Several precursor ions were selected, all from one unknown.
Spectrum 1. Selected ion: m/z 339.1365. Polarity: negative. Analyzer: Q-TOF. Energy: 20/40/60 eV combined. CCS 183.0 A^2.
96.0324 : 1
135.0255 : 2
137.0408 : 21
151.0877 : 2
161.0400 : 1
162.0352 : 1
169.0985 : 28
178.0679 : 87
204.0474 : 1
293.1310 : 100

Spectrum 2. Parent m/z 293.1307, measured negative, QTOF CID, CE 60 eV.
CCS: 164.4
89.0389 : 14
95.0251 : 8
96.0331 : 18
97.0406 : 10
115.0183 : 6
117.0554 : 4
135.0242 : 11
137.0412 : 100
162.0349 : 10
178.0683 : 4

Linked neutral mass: 294.1383 from 339.1365 as [M+HCOO]-; 294.1380 from 293.1307 as [M-H]-
Give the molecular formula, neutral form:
C15H19FN2O3
Annotated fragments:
from the [M+HCOO]- precursor, 293.1310 C15H18FN2O3-; 178.0679 C10H9FNO-; 137.0408 C8H6FO-
Proposed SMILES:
N(C(=O)NC(CC)CO)C(C)c1cc2cccc(F)c2o1
